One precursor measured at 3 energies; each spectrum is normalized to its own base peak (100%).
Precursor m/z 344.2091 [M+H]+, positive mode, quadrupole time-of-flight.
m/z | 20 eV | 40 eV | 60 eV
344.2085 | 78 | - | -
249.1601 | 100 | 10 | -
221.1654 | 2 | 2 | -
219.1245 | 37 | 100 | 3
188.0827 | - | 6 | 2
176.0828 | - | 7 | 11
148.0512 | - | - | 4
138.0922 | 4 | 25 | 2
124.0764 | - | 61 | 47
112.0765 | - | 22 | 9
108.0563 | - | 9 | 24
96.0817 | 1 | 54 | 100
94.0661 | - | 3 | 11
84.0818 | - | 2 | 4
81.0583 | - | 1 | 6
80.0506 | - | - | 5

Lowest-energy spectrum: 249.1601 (C14H21N2O2+) on top. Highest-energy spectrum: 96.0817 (C6H10N+) on top.
1. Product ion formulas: 249.1601 C14H21N2O2+, 219.1245 C11H15N4O+, 176.0828 C9H10N3O+, 138.0922 C8H12NO+, 124.0764 C7H10NO+, 112.0765 C6H10NO+, 108.0563 C5H6N3+, 96.0817 C6H10N+
2. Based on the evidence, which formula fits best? C18H25N5O2
3. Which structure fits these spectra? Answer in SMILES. CC(C)(C)c1cnc(CN2CCC(C(=O)Nc3ncccn3)CC2)o1
